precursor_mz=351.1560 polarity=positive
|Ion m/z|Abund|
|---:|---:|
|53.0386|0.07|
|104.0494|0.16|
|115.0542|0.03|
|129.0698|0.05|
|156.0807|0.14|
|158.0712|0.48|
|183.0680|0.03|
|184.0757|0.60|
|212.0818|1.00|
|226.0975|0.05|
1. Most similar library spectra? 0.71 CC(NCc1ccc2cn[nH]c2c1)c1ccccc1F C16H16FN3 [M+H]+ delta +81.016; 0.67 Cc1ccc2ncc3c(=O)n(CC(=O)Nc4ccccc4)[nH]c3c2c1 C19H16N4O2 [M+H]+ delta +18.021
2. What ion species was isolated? [M+H]+
3. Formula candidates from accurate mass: C15H22ClF3N4 (+0.6 ppm), C18H18N6O2 (-1.1 ppm), C9H24ClFN6O5 (+1.9 ppm), C11H23FN8S2 (+4.6 ppm), C26H19F (+4.7 ppm); 37 CHNOPSFCl formulas within 5 ppm
4. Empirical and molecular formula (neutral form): C18H18N6O2
5. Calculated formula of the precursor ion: C18H19N6O2+
6. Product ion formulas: 226.0975 C13H12N3O+; 212.0818 C12H10N3O+; 158.0712 C9H8N3+
7. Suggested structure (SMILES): Cc1nc2c3ccccc3[nH]n2c(=O)c1CCC(=O)Nc1cnn(C)c1
8. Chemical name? EiM08-38283
9. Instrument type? Orbitrap ID-X
10. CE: 60% (normalized)
